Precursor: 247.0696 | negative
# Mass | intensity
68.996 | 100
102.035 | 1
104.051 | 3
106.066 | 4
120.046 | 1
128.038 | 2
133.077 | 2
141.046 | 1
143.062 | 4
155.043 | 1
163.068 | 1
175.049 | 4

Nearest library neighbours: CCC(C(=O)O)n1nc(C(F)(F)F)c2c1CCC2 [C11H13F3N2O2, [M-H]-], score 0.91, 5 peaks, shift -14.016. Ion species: [M-H]-. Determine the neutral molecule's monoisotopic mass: 248.0773. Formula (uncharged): C10H11F3N2O2. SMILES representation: C1CCc2c(C(F)(F)F)nn(C(C)C(=O)O)c21. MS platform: Orbitrap ID-X. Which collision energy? NCE 60%.
